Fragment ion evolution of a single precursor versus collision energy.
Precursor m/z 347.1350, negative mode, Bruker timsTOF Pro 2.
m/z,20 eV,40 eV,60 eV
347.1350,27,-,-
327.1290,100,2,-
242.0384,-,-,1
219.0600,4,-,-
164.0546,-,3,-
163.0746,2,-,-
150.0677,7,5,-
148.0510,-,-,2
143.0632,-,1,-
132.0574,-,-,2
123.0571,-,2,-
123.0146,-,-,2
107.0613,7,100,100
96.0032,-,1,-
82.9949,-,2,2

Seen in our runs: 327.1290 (C17H19N4OS-) tops the low-energy scan, 107.0613 (C6H7N2-) tops the high-energy scan.
Anyone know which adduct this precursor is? [M-H]-. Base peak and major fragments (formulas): 327.1290 C17H19N4OS-; 107.0613 C6H7N2-. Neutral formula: C17H21FN4OS. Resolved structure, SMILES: Cc1ncc(C(=O)NCC2CC(F)CN2Cc2cccs2)c(C)n1. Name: N-{[(2S,4S)-4-fluoro-1-[(thiophen-2-yl)methyl]pyrrolidin-2-yl]methyl}-2,4-dimethylpyrimidine-5-carboxamide.
